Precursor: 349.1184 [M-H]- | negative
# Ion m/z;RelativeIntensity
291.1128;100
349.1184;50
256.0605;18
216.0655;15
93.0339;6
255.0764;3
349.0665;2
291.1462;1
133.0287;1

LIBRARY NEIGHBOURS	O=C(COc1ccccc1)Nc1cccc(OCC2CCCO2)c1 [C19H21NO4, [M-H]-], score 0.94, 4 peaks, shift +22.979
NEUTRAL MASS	350.1267
FORMULA	C20H18N2O4
FRAGMENTS	256.0605 C14H10NO4-, 255.0764 C14H11N2O3-, 93.0339 C6H5O-
SMILES	O=C(COc1ccccc1)Nc1cccc(C(=O)NCc2ccco2)c1
NAME	N-(2-furylmethyl)-3-[(phenoxyacetyl)amino]benzamide
INSTRUMENT	Orbitrap ID-X
COLLISION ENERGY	NCE 20%
